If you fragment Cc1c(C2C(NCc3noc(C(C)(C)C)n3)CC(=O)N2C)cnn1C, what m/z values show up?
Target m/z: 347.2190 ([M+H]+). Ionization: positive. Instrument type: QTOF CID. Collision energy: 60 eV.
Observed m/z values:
109.0767 (999), 121.0762 (198), 133.0769 (733), 135.0918 (256), 147.0807 (155), 148.0879 (434), 162.0788 (168), 162.1026 (213)
Ion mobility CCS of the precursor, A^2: 188.8
